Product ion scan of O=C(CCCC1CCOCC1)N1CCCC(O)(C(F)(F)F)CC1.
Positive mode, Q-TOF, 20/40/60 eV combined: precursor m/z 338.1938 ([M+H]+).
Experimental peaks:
```text
(338.1946 100) = C16H27F3NO3+
(184.0953 52) = C7H13F3NO+
(320.1842 18) = C16H25F3NO2+
(166.0849 13) = C7H11F3N+
(210.0745 7) = C8H11F3NO2+
(308.1845 5) = C15H25F3NO2+
(146.0787 5) = C7H10F2N+
(129.0520 3) = C4H8F3O+
(109.0458 3) = C4H7F2O+
(149.0579 3) = C7H8F3+
(252.1209 3) = C11H17F3NO2+
(95.0865 3) = C7H11+
```
